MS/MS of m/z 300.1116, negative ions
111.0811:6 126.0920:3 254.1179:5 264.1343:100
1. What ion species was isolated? [M+Cl]-
2. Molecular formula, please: C13H19N3O3
3. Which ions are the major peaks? 264.1343 C13H18N3O3-; 111.0811 C7H11O-
4. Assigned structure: O=C(CCCCCCC(=O)Nc1cccnc1)NO
5. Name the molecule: pyroxamide
6. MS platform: Orbitrap ID-X
7. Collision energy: 20% (normalized)
